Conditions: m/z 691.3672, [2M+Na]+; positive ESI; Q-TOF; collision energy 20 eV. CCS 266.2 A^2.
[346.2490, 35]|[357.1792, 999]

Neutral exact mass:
334.1893
Molecular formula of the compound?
C18H26N2O4
Give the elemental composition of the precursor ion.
C36H52N4NaO8+
Which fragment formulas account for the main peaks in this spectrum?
357.1792 C18H26N2NaO4+
